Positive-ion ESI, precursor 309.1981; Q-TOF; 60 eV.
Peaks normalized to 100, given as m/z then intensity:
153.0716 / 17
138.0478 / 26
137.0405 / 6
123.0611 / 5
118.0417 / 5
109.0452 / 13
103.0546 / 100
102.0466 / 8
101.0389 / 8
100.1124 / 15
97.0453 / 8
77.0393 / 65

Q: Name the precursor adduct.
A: [M+H]+
Q: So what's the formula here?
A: C17H25FN2O2
Q: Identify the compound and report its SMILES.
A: COc1cccc(F)c1C(C)NCC(=O)N1CCC(C)CC1
